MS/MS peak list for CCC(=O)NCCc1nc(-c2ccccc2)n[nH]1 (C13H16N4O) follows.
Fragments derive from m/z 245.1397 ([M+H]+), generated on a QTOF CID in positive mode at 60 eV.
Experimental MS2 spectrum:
65.0388  5 / 69.0449  2 / 77.0390  59 (C6H5+) / 91.0542  6 / 92.0500  19 / 104.0500  100 / 115.0549  7 / 116.0614  4 / 119.0610  19 / 120.0692  4 / 143.0735  10 / 159.0796  3 / 160.0880  6 (C9H10N3+) / 172.0879  27 (C10H10N3+)
Ion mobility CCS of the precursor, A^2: 155.7
